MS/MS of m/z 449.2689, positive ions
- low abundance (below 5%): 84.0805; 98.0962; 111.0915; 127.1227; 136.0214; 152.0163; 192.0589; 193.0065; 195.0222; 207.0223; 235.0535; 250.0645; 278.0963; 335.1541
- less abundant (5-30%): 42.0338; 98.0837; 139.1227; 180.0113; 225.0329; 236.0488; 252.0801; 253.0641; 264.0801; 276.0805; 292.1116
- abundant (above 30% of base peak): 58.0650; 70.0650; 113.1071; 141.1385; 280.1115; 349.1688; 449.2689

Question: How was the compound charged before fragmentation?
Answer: [M+H]+
Question: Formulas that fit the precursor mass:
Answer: C22H36N6O2S (-0.9 ppm), C16H39Cl2FN8O (+1.9 ppm), C15H39ClFN8O2P (+2.2 ppm); 50 CHNOPSFCl formulas within 5 ppm
Question: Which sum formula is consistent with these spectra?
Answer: C22H36N6O2S
Question: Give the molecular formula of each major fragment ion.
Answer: 280.1115 C13H18N3O2S+, 141.1385 C8H17N2+, 58.0650 C3H8N+
Question: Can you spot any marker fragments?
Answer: 58.0650 = dimethyliminium
Question: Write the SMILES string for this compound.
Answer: C(CN1CCN(C)CC1)CN(C)c1nc(CN(C)C)nc2sc(C(=O)OCC)c(C)c12
Question: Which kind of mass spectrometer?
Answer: Orbitrap ID-X, MSn scans merged into one pseudo-MS2
Question: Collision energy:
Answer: merged NCE 20/30/40/60
